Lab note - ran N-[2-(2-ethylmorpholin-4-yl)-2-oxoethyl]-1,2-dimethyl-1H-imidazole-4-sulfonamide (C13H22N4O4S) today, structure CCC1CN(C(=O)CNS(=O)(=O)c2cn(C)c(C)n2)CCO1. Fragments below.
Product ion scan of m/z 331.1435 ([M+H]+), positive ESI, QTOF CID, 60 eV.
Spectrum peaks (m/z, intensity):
Mass,RelativeIntensity,Annotation
74.0065,0.08,
95.0614,0.79,C5H7N2+
96.0692,0.09,C5H8N2+
97.0767,1.00,C5H9N2+
101.0175,0.52,C3H5N2S+
111.0557,0.06,C5H7N2O+
115.0328,0.09,C4H7N2S+
116.1083,0.14,C6H14NO+
128.1084,0.06,C7H14NO+
143.0271,0.09,C5H7N2OS+
159.0230,0.54,
177.0325,0.04,C5H9N2O3S+
